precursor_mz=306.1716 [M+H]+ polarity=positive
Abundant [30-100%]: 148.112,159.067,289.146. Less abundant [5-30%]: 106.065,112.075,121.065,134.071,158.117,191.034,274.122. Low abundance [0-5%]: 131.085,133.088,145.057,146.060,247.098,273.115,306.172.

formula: C18H19N5
precursor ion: C18H20N5+
smiles: CC(C)c1ccc(C2N=C(N)Nc3nc4ccccc4n32)cc1
instrument: Orbitrap ID-X
collision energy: NCE 45%
